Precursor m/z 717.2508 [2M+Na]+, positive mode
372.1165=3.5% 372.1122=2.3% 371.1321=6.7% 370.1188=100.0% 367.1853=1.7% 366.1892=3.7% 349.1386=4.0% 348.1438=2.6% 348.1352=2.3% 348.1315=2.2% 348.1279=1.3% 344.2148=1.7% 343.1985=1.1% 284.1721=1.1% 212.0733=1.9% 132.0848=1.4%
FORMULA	C17H21N3O3S
SMILES	CSC1CCN(C(=O)CC2NC(=O)c3ccccc3NC2=O)CC1
INSTRUMENT	Bruker timsTOF Pro 2
COLLISION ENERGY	40 eV
CCS	263.4
